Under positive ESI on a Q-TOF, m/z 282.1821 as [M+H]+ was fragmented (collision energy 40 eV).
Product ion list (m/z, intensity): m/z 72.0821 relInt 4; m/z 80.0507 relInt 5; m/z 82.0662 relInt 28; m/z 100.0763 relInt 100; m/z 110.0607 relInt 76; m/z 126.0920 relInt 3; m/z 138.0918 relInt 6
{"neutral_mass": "281.1739", "precursor_ion": "C14H24N3O3+", "fragments": "138.0918 C8H12NO+, 110.0607 C6H8NO+, 100.0763 C5H10NO+, 82.0662 C5H8N+, 80.0507 C5H6N+", "formula": "C14H23N3O3", "rdbe": "5", "groups": "amide, secondary amine, morpholine", "smiles": "CC1OCCNC1C(=O)NCc1c(CC)noc1CC"}
